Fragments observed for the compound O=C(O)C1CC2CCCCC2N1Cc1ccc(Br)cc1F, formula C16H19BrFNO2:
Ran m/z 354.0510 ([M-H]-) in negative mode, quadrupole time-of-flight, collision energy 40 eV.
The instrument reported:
# intense, above 30% of base peak
78.919 [Br-]; 306.050 [C15H17BrNO-]
# moderate, 5-30%
172.940 [C6H3BrF-]; 183.952
CCS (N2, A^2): 175.5
